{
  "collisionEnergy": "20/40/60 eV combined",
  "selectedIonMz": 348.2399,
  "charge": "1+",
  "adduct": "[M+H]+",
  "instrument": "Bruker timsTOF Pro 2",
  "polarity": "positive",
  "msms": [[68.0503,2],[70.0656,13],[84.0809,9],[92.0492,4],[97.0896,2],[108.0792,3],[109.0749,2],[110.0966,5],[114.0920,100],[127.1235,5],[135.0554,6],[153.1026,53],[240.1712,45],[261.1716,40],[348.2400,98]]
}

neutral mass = 347.2321
formula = C18H29N5O2
smiles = O=C(NCc1cccnc1)NCC1CCN(CCN2CCOCC2)C1
name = 3-({1-[2-(morpholin-4-yl)ethyl]pyrrolidin-3-yl}methyl)-1-[(pyridin-3-yl)methyl]urea
